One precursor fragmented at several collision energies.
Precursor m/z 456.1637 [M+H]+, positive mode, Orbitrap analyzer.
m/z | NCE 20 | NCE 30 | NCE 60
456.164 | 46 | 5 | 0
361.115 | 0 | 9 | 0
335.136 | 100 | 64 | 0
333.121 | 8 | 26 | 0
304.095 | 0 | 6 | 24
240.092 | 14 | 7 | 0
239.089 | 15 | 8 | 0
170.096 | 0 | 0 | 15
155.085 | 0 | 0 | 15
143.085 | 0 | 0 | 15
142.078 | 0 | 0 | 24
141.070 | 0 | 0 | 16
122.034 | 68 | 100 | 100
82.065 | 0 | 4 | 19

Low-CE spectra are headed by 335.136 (C18H18F3N2O+); high-CE spectra are headed by 122.034 (C5H4N3O+).
FRAGMENTS: 335.136 C18H18F3N2O+, 333.121 C18H16F3N2O+, 304.095 C17H13F3NO+, 170.096 C12H12N+, 155.085 C12H11+, 143.085 C11H11+, 141.070 C11H9+, 122.034 C5H4N3O+
FORMULA: C23H20F3N5O2
SMILES: O=C(Nc1cccnn1)N1CCC(=Cc2cccc(Oc3ccc(C(F)(F)F)cn3)c2)CC1
